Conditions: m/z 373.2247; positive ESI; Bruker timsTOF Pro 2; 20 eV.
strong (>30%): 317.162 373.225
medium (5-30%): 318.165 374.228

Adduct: [M+H]+
Formula: C20H28N4O3
Fragments: 317.162 C16H21N4O3+
Neutral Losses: C4H8 (butene) to 317.162
Smiles: Cc1nn(C(C)(C)C)c2nc(C3CC3)cc(C(=O)N3CC(O)CC3CO)c12
